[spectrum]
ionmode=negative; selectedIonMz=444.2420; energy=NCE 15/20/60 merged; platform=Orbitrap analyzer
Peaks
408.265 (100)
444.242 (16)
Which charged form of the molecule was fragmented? [M+Cl]-. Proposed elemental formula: C25H35N3O2. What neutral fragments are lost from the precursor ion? ClH (hydrogen chloride) to 408.265. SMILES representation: C1CC2CC(C)(O)CCC2C2CCC3(C)C(C(=O)Cn4cc(C#N)cn4)CCC3C12. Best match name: Zuranolone.
